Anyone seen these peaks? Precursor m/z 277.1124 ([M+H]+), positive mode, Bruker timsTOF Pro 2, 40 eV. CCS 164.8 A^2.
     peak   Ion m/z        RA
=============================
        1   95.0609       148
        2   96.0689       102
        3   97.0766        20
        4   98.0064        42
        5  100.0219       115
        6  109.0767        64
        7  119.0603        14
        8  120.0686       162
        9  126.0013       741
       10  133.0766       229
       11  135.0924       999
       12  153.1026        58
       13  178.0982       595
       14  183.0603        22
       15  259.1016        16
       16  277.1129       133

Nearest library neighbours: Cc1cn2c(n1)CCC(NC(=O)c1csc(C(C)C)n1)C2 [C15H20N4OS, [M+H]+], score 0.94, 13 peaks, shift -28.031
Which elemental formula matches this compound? C13H16N4OS
Main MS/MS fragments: 178.0982 C9H12N3O+; 135.0924 C8H11N2+; 133.0766 C8H9N2+; 126.0013 C5H4NOS+; 120.0686 C7H8N2+; 100.0219 C4H6NS+; 96.0689 C5H8N2+; 95.0609 C5H7N2+
Please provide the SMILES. Cc1cn2c(n1)CCC(NC(=O)c1csc(C)n1)C2
Identity: 2-methyl-N-{2-methyl-5H,6H,7H,8H-imidazo[1,2-a]pyridin-6-yl}-1,3-thiazole-4-carboxamide
